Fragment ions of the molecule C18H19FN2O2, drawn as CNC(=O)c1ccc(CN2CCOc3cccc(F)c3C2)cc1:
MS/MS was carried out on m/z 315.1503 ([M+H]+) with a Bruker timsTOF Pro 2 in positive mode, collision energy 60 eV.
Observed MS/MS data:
m/z (Th)     int %
=========================
120.0813     100
119.0735     6
118.0421     7
107.0498     7
105.0578     3
91.0546      11
90.0468      14
89.0394      4
79.0550      2
77.0396      8
Ion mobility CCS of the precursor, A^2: 177.2
